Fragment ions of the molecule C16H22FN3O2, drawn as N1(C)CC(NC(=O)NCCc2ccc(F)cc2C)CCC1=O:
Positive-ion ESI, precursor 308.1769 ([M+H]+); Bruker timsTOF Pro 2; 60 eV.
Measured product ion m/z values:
70.066 [198][C4H8N+] 84.081 [266][C5H10N+] 91.054 [731][C7H7+] 98.060 [215][C5H8NO+] 109.045 [190][C7H6F+] 111.058 [110] 112.076 [456][C6H10NO+] 115.055 [999][C9H7+] 117.070 [382] 122.053 [78][C8H7F+] 135.061 [145][C9H8F+] 137.077 [377][C9H10F+]
